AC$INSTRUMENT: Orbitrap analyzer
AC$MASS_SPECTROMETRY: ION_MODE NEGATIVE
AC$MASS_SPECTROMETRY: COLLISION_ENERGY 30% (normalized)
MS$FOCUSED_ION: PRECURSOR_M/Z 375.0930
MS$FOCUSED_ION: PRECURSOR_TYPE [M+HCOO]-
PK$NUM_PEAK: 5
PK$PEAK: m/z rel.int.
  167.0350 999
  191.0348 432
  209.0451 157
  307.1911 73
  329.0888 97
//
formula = C14H18O9
name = Phloracetophenone 4'-O-glucoside
smiles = CC(=O)c1c(O)cc(OC2OC(CO)C(O)C(O)C2O)cc1O
reported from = Rhododendron ferrugineum, Bursera simaruba
